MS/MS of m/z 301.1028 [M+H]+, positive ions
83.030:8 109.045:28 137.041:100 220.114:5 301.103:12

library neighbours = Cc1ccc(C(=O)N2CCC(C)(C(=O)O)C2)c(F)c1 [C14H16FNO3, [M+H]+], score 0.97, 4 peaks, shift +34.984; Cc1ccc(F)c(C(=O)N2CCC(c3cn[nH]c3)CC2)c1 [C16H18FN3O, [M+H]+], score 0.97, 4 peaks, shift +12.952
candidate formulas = C8H12F4N6O2 (-0.9 ppm), C21H13FO (+1.6 ppm), C13H17FN2O3S (+3.8 ppm), C9H16N8S2 (+5.3 ppm), C10H15F3N2O5 (+7.4 ppm); 51 CHNOPSFCl formulas within 10 ppm
formula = C13H17FN2O3S
smiles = Cc1cccc(C(=O)N2CCCC(S(N)(=O)=O)C2)c1F
instrument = Bruker timsTOF Pro 2
collision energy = 20/40/60 eV combined
